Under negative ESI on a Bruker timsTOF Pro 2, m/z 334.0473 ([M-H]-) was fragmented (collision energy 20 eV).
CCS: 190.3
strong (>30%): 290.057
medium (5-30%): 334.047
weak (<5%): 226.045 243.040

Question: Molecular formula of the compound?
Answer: C15H11F2N3O2S
Question: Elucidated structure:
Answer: O=C(O)c1ccc2nc(C=Cc3cnn(CC(F)F)c3)sc2c1
